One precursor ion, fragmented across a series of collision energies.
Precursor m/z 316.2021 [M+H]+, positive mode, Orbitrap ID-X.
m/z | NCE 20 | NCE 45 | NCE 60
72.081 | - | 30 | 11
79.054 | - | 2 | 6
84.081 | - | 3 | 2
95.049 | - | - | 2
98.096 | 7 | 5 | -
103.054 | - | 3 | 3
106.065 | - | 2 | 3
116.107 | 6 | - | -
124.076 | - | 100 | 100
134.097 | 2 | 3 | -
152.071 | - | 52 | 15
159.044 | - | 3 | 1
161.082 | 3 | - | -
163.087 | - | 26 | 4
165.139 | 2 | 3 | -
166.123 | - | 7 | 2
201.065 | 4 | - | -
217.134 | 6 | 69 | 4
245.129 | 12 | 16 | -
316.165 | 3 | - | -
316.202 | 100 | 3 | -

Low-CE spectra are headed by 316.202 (C18H26N3O2+); high-CE spectra are headed by 124.076 (C7H10NO+).
Elemental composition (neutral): C18H25N3O2. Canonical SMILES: C1CN(C(=O)c2cc(CC)ccn2)CCC1C(=O)N1CCCC1.
